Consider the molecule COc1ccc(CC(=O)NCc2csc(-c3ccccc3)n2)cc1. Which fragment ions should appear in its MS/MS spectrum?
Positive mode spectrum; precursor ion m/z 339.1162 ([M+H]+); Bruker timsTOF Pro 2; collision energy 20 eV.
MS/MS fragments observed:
Strong [30-100%] at m/z 339.117 174.038 191.064.
Medium [5-30%] at m/z 121.065 294.096.
CCS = 183.2
